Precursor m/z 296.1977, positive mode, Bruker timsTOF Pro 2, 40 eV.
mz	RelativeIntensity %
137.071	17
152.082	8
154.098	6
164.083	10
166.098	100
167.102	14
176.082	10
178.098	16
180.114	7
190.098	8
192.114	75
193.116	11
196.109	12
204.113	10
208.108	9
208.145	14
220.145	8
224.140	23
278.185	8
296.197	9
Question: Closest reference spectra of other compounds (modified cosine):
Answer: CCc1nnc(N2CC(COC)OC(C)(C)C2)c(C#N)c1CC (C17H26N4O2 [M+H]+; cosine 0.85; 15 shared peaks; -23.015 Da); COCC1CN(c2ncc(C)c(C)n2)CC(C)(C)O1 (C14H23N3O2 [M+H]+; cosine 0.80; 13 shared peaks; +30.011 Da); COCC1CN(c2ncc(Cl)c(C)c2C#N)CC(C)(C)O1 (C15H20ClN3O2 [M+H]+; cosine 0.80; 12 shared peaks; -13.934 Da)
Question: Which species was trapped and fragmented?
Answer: [M+H]+
Question: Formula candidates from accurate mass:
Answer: C8H25N9OS (+0.5 ppm), C15H25N3O3 (+2.8 ppm), C12H29N3O3S (-8.6 ppm); 14 CHNOPSFCl formulas within 10 ppm
Question: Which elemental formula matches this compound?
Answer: C15H25N3O3
Question: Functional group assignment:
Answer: methoxy, morpholine, pyrimidine
Question: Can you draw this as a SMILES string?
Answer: COCC1CN(c2nc(C)nc(OC)c2C)CC(C)(C)O1
